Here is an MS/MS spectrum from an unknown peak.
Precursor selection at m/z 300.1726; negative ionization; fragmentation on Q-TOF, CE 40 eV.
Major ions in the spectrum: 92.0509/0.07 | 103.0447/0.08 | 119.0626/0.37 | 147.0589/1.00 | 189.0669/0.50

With [M-H]- as the ion type, we get M = 300.1726 + 1.0073 = 301.1799.
Candidates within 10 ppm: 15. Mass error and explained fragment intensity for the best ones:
C10H23N9S +0.5 ppm, 75%
C17H23N3O2 +2.8 ppm, 75%
C12H24ClN7 +5.7 ppm, 75%
C10H20FN9O +7.9 ppm, 75%
C12H21F2N7 -9.2 ppm, 75%
Same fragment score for C17H23N3O2 and C10H23N9S; reported formula C17H23N3O2 (error +2.8 ppm, RDBE 8).
Key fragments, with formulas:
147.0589 C8H7N2O-, loss of C9H15NO
119.0626 C7H7N2-, loss of C10H15NO2
103.0447 C7H5N-, loss of C10H17N2O2
92.0509 C6H6N-, loss of C11H16N2O2
Substructure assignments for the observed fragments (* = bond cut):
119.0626 *NCc1cccc(N*)c1
92.0509 *Nc1cccc(*)c1
Identification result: N-[(3-acetamidophenyl)methyl]-4-ethenylpiperidine-1-carboxamide (C17H23N3O2) with SMILES C=CC1CCN(C(=O)NCc2cccc(NC(C)=O)c2)CC1.
